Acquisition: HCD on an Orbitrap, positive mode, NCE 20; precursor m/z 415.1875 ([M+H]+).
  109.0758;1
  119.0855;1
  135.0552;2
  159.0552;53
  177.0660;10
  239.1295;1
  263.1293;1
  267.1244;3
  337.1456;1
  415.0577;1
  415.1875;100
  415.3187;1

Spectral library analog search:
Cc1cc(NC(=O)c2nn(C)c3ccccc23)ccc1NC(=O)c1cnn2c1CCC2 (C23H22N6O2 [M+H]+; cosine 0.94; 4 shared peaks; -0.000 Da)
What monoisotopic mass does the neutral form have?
414.1804
Which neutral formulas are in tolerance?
C23H22N6O2 (-0.5 ppm), C18H22F4N6O (+2.7 ppm), C13H31N6O5PS (-2.9 ppm), C12H24F2N8O6 (+3.7 ppm); 68 CHNOPSFCl formulas within 5 ppm
Formula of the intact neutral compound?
C23H22N6O2
Elemental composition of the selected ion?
C23H23N6O2+
From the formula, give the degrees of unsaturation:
16
Substructure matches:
amide; benzene ring; imidazole; pyrazole
Structure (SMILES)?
Cc1cc(NC(=O)c2nn(C)c3ccccc23)ccc1NC(=O)c1cnc2n1CCC2
